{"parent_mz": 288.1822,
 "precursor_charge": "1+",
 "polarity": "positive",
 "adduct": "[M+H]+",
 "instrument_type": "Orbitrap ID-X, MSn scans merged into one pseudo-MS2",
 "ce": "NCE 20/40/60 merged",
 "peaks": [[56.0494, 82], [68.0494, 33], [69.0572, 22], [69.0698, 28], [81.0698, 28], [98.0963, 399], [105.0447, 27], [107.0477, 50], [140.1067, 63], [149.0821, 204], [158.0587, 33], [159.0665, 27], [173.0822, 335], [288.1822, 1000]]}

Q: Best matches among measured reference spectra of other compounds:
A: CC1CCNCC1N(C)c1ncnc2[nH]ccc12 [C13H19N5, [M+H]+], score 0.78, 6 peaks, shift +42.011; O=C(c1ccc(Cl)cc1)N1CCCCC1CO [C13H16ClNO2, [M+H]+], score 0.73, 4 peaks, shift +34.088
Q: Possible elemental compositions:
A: C15H21N5O (+1.1 ppm), C15H29NS2 (+2.7 ppm), C12H22FN5O2 (-2.9 ppm); 5 CHNOPSFCl formulas within 5 ppm
Q: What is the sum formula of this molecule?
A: C15H21N5O
Q: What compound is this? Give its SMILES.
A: CC(=O)N1CCC(C)C(N(C)c2ncnc3[nH]ccc23)C1
